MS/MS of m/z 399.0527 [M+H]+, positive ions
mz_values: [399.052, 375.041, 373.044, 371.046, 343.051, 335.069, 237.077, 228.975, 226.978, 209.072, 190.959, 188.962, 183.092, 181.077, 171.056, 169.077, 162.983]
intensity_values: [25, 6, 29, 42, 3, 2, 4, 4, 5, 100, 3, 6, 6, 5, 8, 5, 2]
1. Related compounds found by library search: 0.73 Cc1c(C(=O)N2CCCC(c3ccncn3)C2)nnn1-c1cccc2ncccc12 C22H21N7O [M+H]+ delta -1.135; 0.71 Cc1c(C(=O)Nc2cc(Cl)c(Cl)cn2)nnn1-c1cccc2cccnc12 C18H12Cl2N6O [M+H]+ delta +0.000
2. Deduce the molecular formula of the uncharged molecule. C18H12Cl2N6O
3. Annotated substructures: amide, benzene ring, pyridine, aryl chloride
4. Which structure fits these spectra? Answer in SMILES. Cc1c(C(=O)Nc2cc(Cl)c(Cl)cn2)nnn1-c1cccc2cnccc12
5. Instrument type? Bruker timsTOF Pro 2
6. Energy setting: 20 eV
7. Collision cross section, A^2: 206.8
